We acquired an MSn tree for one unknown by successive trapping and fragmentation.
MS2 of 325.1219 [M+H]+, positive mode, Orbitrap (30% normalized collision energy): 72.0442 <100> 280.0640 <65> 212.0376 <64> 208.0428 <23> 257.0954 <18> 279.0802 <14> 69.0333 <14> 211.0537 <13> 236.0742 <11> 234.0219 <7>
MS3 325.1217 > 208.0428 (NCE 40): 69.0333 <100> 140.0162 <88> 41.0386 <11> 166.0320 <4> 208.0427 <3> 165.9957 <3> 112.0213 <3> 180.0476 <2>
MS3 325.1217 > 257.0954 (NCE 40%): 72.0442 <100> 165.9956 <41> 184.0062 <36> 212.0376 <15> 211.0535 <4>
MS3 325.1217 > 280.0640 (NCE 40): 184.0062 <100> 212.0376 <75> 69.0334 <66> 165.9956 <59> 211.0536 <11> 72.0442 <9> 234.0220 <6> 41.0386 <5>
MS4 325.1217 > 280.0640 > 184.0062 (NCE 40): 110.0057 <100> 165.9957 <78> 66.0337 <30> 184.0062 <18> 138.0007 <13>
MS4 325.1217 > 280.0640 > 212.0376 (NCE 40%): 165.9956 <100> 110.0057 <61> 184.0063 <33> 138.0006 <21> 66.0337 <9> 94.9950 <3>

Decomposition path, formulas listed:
C15H21N2O4S+ -(C5H11NO2)-> C10H10NO2S+
C15H21N2O4S+ -(C4H4O)-> C11H17N2O3S+
C15H21N2O4S+ -(C2H7N)-> C13H14NO4S+ -(C4H4O)-> C9H10NO3S+
{"formula": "C15H20N2O4S", "smiles": "CCOC(=O)c1c(NC(=O)C2CC2)sc(C(=O)N(C)C)c1C"}
